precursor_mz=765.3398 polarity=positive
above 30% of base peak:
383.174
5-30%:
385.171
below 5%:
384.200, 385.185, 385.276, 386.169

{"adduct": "[2M+H]+", "formula": "C19H27ClN2O4", "instrument": "Bruker timsTOF Pro 2", "collision_energy": "20 eV", "ccs": "265.2"}
